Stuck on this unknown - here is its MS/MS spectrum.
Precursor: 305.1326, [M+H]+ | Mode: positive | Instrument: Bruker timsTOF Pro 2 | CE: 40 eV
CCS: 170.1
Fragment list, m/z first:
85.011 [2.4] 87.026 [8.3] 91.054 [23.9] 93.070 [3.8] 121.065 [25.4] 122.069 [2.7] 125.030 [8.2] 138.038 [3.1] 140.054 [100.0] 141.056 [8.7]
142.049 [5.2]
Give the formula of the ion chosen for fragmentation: C16H21N2O2S+. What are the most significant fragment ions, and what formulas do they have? 140.054 C7H10NS+, 125.030 C6H7NS+, 121.065 C8H9O+, 93.070 C7H9+, 91.054 C7H7+. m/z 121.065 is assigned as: C8H9O+. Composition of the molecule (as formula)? C16H20N2O2S. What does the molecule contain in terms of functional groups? amide, methoxy, benzene ring, thiazole. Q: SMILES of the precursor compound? CCc1cnc(C(C)NC(=O)Cc2ccccc2OC)s1.
